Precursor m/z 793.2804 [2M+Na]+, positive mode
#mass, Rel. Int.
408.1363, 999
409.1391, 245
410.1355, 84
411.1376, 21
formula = C20H23N3O3S
precursor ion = C40H46N6NaO6S2+
instrument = Bruker timsTOF Pro 2
collision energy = 20 eV
ccs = 277.0
